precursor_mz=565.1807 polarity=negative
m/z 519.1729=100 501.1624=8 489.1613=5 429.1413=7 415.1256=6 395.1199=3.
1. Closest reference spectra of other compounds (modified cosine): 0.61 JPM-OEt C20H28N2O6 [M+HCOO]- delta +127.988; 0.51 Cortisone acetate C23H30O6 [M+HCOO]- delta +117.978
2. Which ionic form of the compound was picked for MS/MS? [M+HCOO]-
3. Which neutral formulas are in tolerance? C26H27F3N2O6 (+0.7 ppm), C18H35Cl2F5N4OS (-0.7 ppm), C26H31Cl2FN4O2 (+3.2 ppm); 225 CHNOPSFCl formulas within 5 ppm
4. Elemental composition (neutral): C26H27F3N2O6
5. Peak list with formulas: 519.1729 C26H26F3N2O6-, 501.1624 C26H24F3N2O5-
6. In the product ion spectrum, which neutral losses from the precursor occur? CH2O2 (formic acid from the adduct) to 519.1729
7. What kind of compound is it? Indoles and derivatives / N-alkylindoles
8. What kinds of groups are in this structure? amide; alcohol; benzene ring; indole; aryl fluoride
9. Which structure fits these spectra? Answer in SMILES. CC(C)(CO)c1cc2cc(NC(=O)C3(c4ccc5c(c4)OC(F)(F)O5)CC3)c(F)cc2n1CC(O)CO
10. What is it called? Tezacaftor
11. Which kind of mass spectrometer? Orbitrap ID-X
12. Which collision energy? NCE 20%
